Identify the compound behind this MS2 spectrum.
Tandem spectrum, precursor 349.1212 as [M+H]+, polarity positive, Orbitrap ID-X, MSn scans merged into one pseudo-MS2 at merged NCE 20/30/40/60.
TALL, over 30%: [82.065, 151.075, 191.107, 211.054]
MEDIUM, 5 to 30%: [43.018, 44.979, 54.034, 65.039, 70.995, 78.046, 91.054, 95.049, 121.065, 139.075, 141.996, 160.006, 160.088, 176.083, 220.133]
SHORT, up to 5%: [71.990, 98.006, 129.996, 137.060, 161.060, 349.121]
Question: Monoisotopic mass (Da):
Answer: 348.1144
Question: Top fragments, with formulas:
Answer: 220.133 C13H18NO2+; 211.054 C9H11N2O2S+; 191.107 C12H15O2+; 151.075 C9H11O2+; 141.996 C5H4NO2S+; 91.054 C7H7+; 82.065 C5H8N+; 78.046 C6H6+
Question: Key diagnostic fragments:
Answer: 91.054 = benzyl/tropylium
Question: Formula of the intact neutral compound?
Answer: C17H20N2O4S
Question: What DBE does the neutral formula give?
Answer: 9
Question: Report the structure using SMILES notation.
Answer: COc1ccc(C2CCCN2Cc2nc(C(=O)O)cs2)c(OC)c1
